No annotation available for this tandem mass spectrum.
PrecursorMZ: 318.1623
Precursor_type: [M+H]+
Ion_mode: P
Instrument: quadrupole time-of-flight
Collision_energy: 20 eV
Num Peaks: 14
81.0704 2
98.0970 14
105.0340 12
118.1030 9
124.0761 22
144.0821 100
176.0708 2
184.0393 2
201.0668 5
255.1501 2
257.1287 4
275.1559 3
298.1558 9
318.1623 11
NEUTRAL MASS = 317.1540
FRAGMENTS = 298.1558 C17H20N3O2+; 257.1287 C15H17N2O2+; 201.0668 C11H9N2O2+; 144.0821 C7H11FNO+; 124.0761 C7H10NO+; 118.1030 C6H13FN+; 105.0340 C7H5O+; 98.0970 C6H12N+
FORMULA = C17H20FN3O2
SMILES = Cc1noc(-c2ccccc2)c1NC(=O)N1CCCC(C)(F)C1
